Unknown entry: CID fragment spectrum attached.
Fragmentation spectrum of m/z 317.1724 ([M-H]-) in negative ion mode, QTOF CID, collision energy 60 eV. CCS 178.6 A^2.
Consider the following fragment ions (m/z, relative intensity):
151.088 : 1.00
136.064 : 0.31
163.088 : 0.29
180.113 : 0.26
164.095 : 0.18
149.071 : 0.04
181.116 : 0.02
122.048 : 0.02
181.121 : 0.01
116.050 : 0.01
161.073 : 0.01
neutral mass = 318.1804
fragments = 180.113 C9H14N3O-, 163.088 C9H11N2O-, 151.088 C8H11N2O-, 149.071 C8H9N2O-
formula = C15H22N6O2
rdbe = 8
smiles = CCc1n[nH]c(=O)c(CNC(=O)NCc2ccnn2C)c1CC
